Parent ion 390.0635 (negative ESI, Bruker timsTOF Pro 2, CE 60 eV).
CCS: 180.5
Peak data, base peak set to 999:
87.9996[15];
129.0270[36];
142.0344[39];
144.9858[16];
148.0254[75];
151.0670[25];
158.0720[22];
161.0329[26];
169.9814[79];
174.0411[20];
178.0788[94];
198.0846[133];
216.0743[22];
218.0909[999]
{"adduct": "[M-H]-", "formula": "C16H14ClF4N3O2", "smiles": "O=C(c1cc(F)cc(Cl)c1O)N1CCCC(c2ncc(C(F)(F)F)[nH]2)C1"}
